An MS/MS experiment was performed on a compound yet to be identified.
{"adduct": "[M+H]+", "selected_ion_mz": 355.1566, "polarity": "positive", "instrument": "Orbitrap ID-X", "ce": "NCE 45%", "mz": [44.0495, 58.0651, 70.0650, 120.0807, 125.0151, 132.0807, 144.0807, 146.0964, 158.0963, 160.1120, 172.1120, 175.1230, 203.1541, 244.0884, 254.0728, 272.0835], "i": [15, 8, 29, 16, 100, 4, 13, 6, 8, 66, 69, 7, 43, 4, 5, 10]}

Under [M+H]+, neutral M equals 355.1566 - 1.0073 = 354.1493 Da.
Elemental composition C21H23ClN2O (-1.6 ppm, RDBE 11), picked from 35 formulas within 5 ppm.
Going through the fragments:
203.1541 C13H19N2+, loss of C8H5ClO
172.1120 C12H14N+, loss of C9H10ClNO
160.1120 C11H14N+, loss of C10H10ClNO
125.0151 C7H6Cl+, loss of C14H18N2O; chlorobenzyl
70.0650 C4H8N+, loss of C17H16ClNO
Compound: c1cc(CC(=O)N2c3ccc(C)cc3C3CN(C)CCC32)ccc1Cl; Formula: C21H23ClN2O
